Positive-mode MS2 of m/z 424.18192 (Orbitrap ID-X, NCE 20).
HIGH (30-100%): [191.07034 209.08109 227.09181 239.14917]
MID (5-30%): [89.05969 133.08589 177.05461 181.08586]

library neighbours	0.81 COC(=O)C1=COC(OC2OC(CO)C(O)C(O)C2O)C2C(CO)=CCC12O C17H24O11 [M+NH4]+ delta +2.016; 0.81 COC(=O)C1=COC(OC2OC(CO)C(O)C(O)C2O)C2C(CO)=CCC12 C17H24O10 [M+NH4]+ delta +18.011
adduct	[M+NH4]+
candidate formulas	C17H26O11 (+1.4 ppm), C17H25F3N4S2 (+2.0 ppm), C14H30Cl2FN4O2P (+3.3 ppm), C26H24ClFO (-4.6 ppm), C15H23FN4O8 (-4.7 ppm); 82 CHNOPSFCl formulas within 5 ppm
formula	C17H26O11
fragments	227.09181 C11H15O5+, 209.08109 C11H13O4+, 191.07034 C11H11O3+, 181.08586 C10H13O3+, 177.05461 C10H9O3+, 133.08589 C6H13O3+, 89.05969 C4H9O2+
class	Terpene glycosides
np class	Terpenoids; Monoterpenoids
groups	ester; alcohol; methoxy; glycoside
smiles	COC(=O)C1=COC(OC2OC(CO)C(O)C(O)C2O)C2C1C(O)CC2(C)O
name	Shanzhiside methyl ester
reported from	Barleria lupulina, Lamium amplexicaule, Phlomoides rotata, Phlomoides tuberosa and 34 more
